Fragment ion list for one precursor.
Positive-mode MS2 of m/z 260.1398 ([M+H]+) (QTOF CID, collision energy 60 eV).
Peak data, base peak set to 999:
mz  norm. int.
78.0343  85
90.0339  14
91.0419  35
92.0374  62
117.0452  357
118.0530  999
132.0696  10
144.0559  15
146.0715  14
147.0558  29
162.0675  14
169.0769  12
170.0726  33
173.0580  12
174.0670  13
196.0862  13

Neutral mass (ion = [M+H]+): 260.1398 - 1.0073 = 259.1325 Da.
Formula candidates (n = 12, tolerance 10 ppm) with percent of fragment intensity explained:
C14H17N3O2 +1.7 ppm, 99%
C12H22NO3P -4.7 ppm, 98%
C13H22ClNO2 -5.3 ppm, 89%
C14H17N3O2 explains the most fragment signal, so it is taken as the formula (+1.7 ppm, 8 rings plus double bonds).
Interpreting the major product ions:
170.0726 C10H8N3+, loss of C4H10O2
118.0530 C7H6N2+, loss of C7H12NO2
117.0452 C7H5N2+, loss of C7H13NO2
Substructure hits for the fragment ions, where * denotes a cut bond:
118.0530 *c1ccc2nccn2c1
117.0452 *c1ccc2nccn2c1
Taken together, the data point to C1(C(O)CNC(=O)c2ccc3nccn3c2)CCC1 (C14H17N3O2).
